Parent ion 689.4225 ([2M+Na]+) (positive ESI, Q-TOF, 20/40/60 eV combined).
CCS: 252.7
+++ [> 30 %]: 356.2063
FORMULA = C17H27N5O2
